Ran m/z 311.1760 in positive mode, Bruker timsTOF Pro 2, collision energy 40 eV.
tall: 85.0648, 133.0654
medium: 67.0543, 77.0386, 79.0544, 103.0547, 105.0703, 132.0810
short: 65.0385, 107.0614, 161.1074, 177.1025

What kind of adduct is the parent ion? [M+H]+
Possible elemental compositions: C12H22N8S (-0.3 ppm), C19H22N2O2 (+1.9 ppm), C14H22F4N2O (+6.1 ppm), C14H20F2N6 (-9.8 ppm); 26 CHNOPSFCl formulas within 10 ppm
Elemental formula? C19H22N2O2
Best-matching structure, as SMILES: CCc1ccc(C(=O)N(CC2CCCO2)c2ccncc2)cc1
